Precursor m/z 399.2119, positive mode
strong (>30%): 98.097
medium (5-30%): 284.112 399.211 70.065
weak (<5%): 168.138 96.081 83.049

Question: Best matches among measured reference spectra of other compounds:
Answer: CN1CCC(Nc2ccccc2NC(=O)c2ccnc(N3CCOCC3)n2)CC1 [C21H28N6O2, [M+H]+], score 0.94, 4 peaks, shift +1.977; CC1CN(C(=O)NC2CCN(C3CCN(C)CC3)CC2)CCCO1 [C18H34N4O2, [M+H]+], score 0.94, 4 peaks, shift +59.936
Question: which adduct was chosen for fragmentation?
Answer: [M+H]+
Question: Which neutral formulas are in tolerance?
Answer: C18H25F3N6O (+1.1 ppm), C14H32FN6O2PS (+4.3 ppm), C18H35ClO7 (-6.3 ppm), C17H27FN6O4 (-7.9 ppm); 79 CHNOPSFCl formulas within 10 ppm
Question: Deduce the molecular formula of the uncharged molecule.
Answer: C18H25F3N6O
Question: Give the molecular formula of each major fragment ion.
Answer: 284.112 C12H13F3N5+, 168.138 C10H18NO+, 98.097 C6H12N+, 70.065 C4H8N+
Question: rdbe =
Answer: 8
Question: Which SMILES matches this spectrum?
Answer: Cc1c(NC2CCN(CC3CCOC3)CC2)nn2c(C(F)(F)F)nnc2c1C
Question: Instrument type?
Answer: Bruker timsTOF Pro 2
Question: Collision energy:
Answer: 40 eV
Question: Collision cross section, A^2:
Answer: 193.3
